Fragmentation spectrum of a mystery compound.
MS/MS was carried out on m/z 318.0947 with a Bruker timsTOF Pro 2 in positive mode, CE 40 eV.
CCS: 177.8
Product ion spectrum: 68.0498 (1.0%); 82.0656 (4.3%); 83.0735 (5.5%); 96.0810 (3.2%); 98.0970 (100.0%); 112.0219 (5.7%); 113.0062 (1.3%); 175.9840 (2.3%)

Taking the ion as [M+H]+, the neutral mass is 318.0947 - 1.0073 = 317.0874 Da.
Accurate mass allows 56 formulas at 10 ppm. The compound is C12H19N3O3S2 (+2.0 ppm, 5 rings plus double bonds).
Fragment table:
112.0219 C5H6NS+, loss of C7H14N2O3S
98.0970 C6H12N+, loss of C6H8N2O3S2
96.0810 C6H10N+, loss of C6H10N2O3S2
83.0735 C5H9N+, loss of C7H11N2O3S2
82.0656 C5H8N+, loss of C7H12N2O3S2
Our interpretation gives 3,3-dimethyl-N-[(5-sulfamoylthiophen-2-yl)methyl]pyrrolidine-2-carboxamide (C12H19N3O3S2): c1(CNC(=O)C2NCCC2(C)C)ccc(S(N)(=O)=O)s1
